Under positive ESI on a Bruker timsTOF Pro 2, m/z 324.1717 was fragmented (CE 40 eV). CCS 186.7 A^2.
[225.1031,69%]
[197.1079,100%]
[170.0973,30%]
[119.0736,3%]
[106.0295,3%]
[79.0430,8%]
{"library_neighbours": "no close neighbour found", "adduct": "[M+H]+", "neutral_mass": "323.1634", "candidate_formulas": "C12H21N9S (+1.1 ppm), C9H22FN9OS (-2.4 ppm), C19H21N3O2 (+3.2 ppm), C13H23F2N3O4 (-3.8 ppm), C16H25N3O2S (-7.2 ppm); 27 CHNOPSFCl formulas within 10 ppm", "formula": "C19H21N3O2", "fragments": "225.1031 C14H13N2O+; 197.1079 C13H13N2+; 170.0973 C12H12N+", "smiles": "O=C(NC(Cc1ccccc1)C(=O)N1CCCC1)c1ccncc1"}
